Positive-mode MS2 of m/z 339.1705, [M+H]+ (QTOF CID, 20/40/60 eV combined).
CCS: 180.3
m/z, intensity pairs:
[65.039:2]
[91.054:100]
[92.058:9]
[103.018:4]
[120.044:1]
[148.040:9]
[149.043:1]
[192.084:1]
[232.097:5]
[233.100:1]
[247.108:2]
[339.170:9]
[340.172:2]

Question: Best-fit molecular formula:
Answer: C20H22N2O3
Question: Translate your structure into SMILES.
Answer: NC(=O)c1ccc(C(=O)N2CCC(COCc3ccccc3)C2)cc1
Question: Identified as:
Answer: 4-{3-[(benzyloxy)methyl]pyrrolidine-1-carbonyl}benzamide
